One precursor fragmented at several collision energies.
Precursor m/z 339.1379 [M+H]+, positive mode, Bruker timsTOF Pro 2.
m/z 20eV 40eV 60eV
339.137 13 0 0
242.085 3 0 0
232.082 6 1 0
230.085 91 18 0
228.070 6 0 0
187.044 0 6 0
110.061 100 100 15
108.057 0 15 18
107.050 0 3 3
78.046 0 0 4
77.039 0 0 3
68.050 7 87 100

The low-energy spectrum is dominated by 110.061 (C6H8NO+), the high-energy spectrum by 68.050 (C4H6N+).
FRAGMENTS	230.085 C10H16NO3S+, 110.061 C6H8NO+, 108.057 C7H8O+, 68.050 C4H6N+
FORMULA	C16H22N2O4S
SMILES	c1(S(=O)(=O)CCN(C)Cc2c(C)noc2C)cccc(OC)c1
